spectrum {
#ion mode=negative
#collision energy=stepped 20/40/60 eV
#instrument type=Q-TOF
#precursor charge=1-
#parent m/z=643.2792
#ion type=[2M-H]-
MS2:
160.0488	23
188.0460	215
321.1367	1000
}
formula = C18H18N4O2
fragments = 321.1367 C18H17N4O2-; 188.0460 C9H6N3O2-
groups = amide, benzene ring, pyrazole, pyrimidine
smiles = c12ccc(NC(=O)Cc3c(C)[nH]c4ccnn4c3=O)cc1CCC2
